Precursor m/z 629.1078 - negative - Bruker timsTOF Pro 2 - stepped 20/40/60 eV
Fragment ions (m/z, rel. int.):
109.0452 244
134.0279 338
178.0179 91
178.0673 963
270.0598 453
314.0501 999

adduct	[2M-H]-
precursor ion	C26H27F2N2O10S2-
fragments	314.0501 C13H13FNO5S-, 178.0673 C10H9FNO-, 134.0279 C4H8NO2S-
formula	C13H14FNO5S
rdbe	7
groups	carboxylic acid; amide; sulfone; benzene ring; aryl fluoride
smiles	O=C(O)C1CS(=O)(=O)CCN1C(=O)Cc1ccc(F)cc1
